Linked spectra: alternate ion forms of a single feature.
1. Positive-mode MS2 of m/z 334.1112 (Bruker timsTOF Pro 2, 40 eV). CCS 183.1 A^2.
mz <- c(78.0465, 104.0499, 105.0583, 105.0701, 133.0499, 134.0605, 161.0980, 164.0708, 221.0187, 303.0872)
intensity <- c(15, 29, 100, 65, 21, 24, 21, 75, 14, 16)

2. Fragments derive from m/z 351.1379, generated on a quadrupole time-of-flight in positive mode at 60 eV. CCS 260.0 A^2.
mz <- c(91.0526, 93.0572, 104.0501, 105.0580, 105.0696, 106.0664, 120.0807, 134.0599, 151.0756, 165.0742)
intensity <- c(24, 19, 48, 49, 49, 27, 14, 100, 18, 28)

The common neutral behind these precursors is 333.1039 from 334.1112 as [M+H]+; 333.1041 from 351.1379 as [M+NH4]+.
Q: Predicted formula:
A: C17H19NO4S
Q: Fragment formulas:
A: from the [M+H]+ precursor, 164.0708 C9H10NO2+; 134.0605 C8H8NO+; 105.0701 C8H9+; 105.0583 C7H7N+; 104.0499 C7H6N+
Q: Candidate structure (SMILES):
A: COC(=O)c1ccc(C)c(NS(=O)(=O)c2ccc(C)cc2C)c1
